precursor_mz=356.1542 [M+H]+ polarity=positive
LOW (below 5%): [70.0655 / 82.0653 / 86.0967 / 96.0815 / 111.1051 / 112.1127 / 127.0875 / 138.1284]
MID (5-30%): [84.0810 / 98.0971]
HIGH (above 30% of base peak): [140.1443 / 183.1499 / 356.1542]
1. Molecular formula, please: C17H23ClFN3O2
2. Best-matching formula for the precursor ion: C17H24ClFN3O2+
3. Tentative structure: Clc1cc(F)ccc1NC(=O)C(=O)NC1CCN(CCCC)CC1
4. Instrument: Bruker timsTOF Pro 2
5. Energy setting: stepped 20/40/60 eV
6. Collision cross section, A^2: 186.8
